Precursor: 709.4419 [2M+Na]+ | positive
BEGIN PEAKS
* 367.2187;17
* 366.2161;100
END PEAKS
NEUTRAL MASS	343.2260
FORMULA	C20H29N3O2
PRECURSOR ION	C40H58N6NaO4+
FRAGMENTS	366.2161 C20H29N3NaO2+
INSTRUMENT	Bruker timsTOF Pro 2
COLLISION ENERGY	stepped 20/40/60 eV
CCS	284.4
